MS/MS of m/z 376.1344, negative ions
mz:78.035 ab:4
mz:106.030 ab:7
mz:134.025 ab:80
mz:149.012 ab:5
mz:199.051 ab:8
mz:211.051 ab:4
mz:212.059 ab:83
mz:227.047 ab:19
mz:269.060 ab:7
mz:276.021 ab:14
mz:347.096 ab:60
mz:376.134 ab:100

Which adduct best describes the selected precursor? [M-H]-
Calculate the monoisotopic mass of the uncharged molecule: 377.1409
Possible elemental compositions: C18H23N3O4S (+2.0 ppm), C13H23F4N3O3S (+5.4 ppm), C12H23ClF3N5O3 (-6.6 ppm); 100 CHNOPSFCl formulas within 10 ppm
Candidate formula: C18H23N3O4S
Proposed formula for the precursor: C18H22N3O4S-
Structure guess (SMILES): CCOc1ccc(NC(=O)c2cccnc2)cc1S(=O)(=O)N(CC)CC
MS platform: Bruker timsTOF Pro 2
Which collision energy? 20/40/60 eV combined
CCS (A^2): 191.9
